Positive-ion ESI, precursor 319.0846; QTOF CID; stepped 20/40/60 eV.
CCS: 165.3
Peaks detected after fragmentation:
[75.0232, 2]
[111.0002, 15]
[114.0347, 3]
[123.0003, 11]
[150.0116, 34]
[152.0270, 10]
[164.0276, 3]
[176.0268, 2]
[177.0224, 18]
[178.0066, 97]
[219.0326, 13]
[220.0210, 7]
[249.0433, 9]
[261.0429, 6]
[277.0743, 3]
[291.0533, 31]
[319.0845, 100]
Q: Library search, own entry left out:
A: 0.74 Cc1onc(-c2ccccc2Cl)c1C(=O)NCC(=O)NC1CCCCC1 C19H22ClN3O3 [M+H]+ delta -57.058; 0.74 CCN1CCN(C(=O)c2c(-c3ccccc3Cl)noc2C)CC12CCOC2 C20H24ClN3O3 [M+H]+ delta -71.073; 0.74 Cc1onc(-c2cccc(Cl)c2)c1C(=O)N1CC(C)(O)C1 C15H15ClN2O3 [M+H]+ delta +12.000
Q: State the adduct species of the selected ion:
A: [M+H]+
Q: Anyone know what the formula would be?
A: C16H15ClN2O3
Q: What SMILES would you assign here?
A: Cc1onc(-c2ccccc2Cl)c1C(=O)N1CCC12COC2
